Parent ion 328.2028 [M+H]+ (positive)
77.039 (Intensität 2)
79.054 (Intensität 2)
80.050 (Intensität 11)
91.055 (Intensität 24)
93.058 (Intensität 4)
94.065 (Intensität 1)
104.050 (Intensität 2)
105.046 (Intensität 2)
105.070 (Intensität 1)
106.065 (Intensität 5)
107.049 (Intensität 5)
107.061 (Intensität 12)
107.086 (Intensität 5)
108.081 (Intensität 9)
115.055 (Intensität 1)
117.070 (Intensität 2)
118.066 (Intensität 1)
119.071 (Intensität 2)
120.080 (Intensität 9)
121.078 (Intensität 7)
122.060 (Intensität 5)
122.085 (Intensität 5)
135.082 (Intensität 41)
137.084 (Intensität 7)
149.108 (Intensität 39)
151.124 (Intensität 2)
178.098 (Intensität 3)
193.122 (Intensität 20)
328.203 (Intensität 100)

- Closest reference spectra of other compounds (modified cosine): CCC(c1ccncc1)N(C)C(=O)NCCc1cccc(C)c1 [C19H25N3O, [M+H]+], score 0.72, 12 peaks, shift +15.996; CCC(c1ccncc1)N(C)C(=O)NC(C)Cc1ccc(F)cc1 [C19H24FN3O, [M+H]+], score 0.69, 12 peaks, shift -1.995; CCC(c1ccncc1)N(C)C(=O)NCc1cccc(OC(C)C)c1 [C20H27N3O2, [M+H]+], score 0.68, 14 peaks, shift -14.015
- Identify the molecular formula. C19H25N3O2
- What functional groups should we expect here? urea; benzene ring; pyridine
- Any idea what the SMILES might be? CCOc1ccccc1CNC(=O)N(C)C(CC)c1ccncc1
- Exam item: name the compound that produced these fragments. 3-[(2-ethoxyphenyl)methyl]-1-methyl-1-[1-(pyridin-4-yl)propyl]urea
- MS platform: Bruker timsTOF Pro 2
- Which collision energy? 20/40/60 eV combined
- Collision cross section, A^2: 180.9
